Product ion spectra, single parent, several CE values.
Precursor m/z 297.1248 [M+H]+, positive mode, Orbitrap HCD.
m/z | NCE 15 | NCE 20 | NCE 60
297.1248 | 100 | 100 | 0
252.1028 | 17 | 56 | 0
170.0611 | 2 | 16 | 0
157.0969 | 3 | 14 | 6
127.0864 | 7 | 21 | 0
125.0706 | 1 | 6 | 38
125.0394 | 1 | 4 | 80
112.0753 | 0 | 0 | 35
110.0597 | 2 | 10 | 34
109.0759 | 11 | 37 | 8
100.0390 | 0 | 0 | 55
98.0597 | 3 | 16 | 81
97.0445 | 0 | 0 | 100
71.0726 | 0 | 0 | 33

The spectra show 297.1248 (C14H18FN2O4+) as the strongest signal at low energy, with 97.0445 (C6H6F+) taking its place at high energy.
- Major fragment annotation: 252.1028 C13H15FNO3+, 170.0611 C8H9FNO2+, 157.0969 C7H13N2O2+, 127.0864 C6H11N2O+, 125.0706 C6H9N2O+, 125.0394 C7H6FO+, 112.0753 C6H10NO+, 110.0597 C6H8NO+
- Formula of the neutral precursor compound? C14H17FN2O4
- Best-matching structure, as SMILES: NC(=O)C1(O)CCN(C(=O)COc2ccccc2F)CC1
